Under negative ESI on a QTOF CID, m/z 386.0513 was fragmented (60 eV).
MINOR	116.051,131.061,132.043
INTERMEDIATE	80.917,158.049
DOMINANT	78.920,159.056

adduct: [M-H]-
formula: C18H18BrN3O2
smiles: CC(NC(=O)CCc1ccccc1Br)c1ccc2[nH]c(=O)[nH]c2c1
name: 3-(2-bromophenyl)-N-[1-(2-oxo-2,3-dihydro-1H-1,3-benzodiazol-5-yl)ethyl]propanamide
